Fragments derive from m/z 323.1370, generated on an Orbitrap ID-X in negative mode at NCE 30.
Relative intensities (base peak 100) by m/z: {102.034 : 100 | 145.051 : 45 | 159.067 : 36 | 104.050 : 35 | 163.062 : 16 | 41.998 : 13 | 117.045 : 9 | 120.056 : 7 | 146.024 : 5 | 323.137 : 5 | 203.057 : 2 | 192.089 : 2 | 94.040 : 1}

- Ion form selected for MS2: [M-H]-
- What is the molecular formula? C15H16N8O
- Molecular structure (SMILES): C1C(NC(=O)Cn2nnc(-c3ccccc3)n2)CCc2ncnn21
